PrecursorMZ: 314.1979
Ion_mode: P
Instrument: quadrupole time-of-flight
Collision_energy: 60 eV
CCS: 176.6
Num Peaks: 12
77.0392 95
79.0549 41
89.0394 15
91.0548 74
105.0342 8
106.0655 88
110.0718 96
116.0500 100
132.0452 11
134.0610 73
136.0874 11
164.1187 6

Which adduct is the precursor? [M+H]+
Best-matching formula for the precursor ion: C17H24N5O+
Empirical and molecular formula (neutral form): C17H23N5O
Structure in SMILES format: CNc1ccccc1C(=O)NC1CCN(c2nccn2C)CC1
